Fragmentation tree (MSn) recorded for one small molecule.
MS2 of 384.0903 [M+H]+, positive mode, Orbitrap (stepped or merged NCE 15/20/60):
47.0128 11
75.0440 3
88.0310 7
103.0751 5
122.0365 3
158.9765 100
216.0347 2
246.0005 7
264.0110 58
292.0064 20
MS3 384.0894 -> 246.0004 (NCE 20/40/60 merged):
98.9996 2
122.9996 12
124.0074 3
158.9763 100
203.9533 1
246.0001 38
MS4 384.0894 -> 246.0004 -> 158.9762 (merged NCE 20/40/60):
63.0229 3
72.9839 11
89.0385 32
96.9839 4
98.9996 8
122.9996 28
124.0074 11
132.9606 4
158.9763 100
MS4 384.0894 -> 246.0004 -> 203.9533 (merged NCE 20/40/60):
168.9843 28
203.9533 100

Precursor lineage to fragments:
C15H25Cl2NO4P+ -(C5H14O4)-> C10H11Cl2NP+ -(C3H6NP)-> C7H5Cl2+
C15H25Cl2NO4P+ -(C5H14O4)-> C10H11Cl2NP+ -(C3H6)-> C7H5Cl2NP+
FORMULA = C15H24Cl2NO4P
CLASS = Benzene and substituted derivatives / Halobenzenes
SMILES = CCOC(OCC)P(=O)(O)CCCNCc1ccc(Cl)c(Cl)c1
